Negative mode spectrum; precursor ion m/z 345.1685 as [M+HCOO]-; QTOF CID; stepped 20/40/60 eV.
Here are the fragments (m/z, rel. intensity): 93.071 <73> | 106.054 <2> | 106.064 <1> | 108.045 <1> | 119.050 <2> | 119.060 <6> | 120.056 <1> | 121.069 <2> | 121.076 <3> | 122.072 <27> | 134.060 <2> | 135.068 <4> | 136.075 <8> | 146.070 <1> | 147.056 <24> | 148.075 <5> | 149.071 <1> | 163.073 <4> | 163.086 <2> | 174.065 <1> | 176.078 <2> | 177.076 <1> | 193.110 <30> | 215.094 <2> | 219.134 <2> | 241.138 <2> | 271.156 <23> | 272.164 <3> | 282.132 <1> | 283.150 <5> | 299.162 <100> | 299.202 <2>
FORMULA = C15H20N6O
SMILES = C#CCCC1(CCC(=O)NCc2nnc3n2CCCC3)N=N1
